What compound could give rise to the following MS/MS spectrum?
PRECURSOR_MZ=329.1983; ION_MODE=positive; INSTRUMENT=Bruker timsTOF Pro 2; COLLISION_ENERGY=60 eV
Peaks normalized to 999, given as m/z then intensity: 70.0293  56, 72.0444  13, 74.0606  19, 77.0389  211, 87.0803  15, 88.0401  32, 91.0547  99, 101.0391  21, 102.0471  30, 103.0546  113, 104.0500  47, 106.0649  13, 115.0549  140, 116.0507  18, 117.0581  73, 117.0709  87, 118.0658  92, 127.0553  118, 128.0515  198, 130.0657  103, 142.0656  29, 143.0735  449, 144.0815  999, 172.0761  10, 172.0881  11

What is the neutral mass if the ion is [M+H]+? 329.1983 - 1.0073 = 328.1910 Da.
Neutral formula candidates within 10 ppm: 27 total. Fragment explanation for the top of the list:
C11H24N10S +1.3 ppm, 84%
C18H24N4O2 +3.3 ppm, 93%
C13H22F2N8 -7.7 ppm, 85%
C11H21FN10O +8.0 ppm, 93%
C23H24N2 -8.9 ppm, 88%
Tied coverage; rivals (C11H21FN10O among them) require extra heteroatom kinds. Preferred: C18H24N4O2, +3.3 ppm, RDBE 9.
Consistent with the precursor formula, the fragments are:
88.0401 C3H6NO2+, loss of C15H19N3
77.0389 C6H5+, loss of C12H20N4O2; phenyl
70.0293 C3H4NO+, loss of C15H21N3O
For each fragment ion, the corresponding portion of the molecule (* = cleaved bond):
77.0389 *c1ccccc1
All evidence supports C18H24N4O2 with the connectivity Cc1c(CC(=O)N2CCOC(C(C)C)C2)nnn1-c1ccccc1.
